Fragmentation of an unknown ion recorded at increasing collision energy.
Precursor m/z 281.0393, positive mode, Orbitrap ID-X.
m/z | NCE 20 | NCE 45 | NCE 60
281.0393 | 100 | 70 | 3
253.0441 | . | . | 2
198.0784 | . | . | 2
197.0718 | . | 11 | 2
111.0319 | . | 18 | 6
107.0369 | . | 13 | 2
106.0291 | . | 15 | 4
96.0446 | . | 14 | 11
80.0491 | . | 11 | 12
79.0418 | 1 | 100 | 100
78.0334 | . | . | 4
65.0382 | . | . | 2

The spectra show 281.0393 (C12H10FN2O3S+) as the strongest signal at low energy, with 79.0418 (C5H5N+) taking its place at high energy.
Adduct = [M+H]+
Fragments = 107.0369 C6H5NO+; 106.0291 C6H4NO+; 80.0491 C5H6N+; 79.0418 C5H5N+
Formula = C12H9FN2O3S
Smiles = O=C(Nc1ccc(S(=O)(=O)F)cc1)c1ccncc1
